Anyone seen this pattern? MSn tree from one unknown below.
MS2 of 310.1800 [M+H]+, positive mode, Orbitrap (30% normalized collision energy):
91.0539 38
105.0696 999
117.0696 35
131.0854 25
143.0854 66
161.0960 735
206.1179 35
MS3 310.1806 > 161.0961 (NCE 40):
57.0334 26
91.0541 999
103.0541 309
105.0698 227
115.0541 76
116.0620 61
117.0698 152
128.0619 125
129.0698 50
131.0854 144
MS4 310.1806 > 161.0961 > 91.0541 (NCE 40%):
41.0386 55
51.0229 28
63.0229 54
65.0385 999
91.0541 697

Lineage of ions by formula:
C20H24NO2+ -(C9H11NO)-> C11H13O+ -(C4H6O)-> C7H7+
Determine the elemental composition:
C20H23NO2
Top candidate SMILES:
CC(NC(=O)C1(c2ccccc2)CCOCC1)c1ccccc1
